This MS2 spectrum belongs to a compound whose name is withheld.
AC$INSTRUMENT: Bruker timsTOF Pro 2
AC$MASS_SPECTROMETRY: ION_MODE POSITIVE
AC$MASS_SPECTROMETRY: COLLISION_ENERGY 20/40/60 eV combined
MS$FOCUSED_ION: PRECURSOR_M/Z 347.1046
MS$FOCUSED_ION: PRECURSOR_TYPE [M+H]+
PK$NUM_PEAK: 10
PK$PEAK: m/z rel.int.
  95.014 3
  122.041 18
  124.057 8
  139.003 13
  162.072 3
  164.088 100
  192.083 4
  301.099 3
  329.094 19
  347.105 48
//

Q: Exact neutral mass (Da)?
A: 346.0965
Q: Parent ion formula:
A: C17H16FN2O5+
Q: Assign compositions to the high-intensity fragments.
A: 329.094 C17H14FN2O4+, 164.088 C10H11FN+, 122.041 C7H5FN+
Q: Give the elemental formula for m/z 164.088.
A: C10H11FN+
Q: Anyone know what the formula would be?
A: C17H15FN2O5
Q: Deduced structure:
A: O=C(O)c1ccc(C(=O)NC2CCCN(c3ccccc3F)C2=O)o1
